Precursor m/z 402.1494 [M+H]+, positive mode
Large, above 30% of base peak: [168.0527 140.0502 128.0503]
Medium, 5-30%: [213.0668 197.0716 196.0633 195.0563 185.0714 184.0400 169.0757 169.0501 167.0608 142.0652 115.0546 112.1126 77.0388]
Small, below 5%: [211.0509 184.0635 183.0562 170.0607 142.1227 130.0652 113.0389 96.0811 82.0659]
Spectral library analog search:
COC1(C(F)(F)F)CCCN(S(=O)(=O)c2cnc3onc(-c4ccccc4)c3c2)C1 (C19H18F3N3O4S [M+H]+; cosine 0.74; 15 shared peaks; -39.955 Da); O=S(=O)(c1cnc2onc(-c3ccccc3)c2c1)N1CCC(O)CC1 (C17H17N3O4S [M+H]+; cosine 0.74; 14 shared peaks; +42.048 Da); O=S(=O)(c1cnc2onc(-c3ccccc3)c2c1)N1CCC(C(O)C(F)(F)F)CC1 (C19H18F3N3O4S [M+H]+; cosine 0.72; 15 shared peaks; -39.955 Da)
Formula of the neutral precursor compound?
C20H23N3O4S
Give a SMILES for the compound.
CCCC1(CO)CCN(S(=O)(=O)c2cnc3onc(-c4ccccc4)c3c2)C1
Instrument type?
Bruker timsTOF Pro 2
Energy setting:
60 eV
CCS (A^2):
197.6
